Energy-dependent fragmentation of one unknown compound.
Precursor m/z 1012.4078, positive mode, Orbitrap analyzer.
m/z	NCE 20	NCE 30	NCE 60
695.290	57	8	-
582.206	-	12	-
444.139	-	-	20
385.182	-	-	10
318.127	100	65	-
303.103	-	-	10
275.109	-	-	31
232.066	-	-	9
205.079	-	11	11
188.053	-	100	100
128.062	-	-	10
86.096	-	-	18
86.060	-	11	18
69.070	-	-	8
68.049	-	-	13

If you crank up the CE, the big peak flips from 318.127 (C16H20N3O2S+) to 188.053 (C11H10NS+).
- Which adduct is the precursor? [M+H]+
- Molecular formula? C50H62ClN11O6S2
- What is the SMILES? Cc1nc(Nc2ncc(C(=O)Nc3c(C)cccc3Cl)s2)cc(N2CCN(C(=O)CCCCCCC(=O)NC(C(=O)N3CC(O)CC3C(=O)NCc3ccc(-c4scnc4C)cc3)C(C)(C)C)CC2)n1
